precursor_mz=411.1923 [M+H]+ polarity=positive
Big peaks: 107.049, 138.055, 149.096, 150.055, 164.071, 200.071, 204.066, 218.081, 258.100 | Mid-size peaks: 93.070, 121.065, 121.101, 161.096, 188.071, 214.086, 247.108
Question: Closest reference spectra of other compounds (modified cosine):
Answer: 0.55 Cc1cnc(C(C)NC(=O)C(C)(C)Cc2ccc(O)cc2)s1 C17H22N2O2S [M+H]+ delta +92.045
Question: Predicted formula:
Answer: C23H26N2O5
Question: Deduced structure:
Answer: C(C)(C)c1ccc(OCC(=O)NCC2CC(=O)N(c3ccc4c(c3)OCO4)C2)cc1
Question: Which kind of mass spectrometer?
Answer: Orbitrap ID-X
Question: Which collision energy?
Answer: NCE 45%
